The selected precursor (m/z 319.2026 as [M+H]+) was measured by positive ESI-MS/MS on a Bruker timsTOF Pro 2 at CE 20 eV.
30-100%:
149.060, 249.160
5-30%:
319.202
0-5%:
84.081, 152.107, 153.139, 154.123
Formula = C18H26N2O3
Smiles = COCc1ccc(C(=O)NC2CCN(C(=O)C(C)C)CC2)cc1
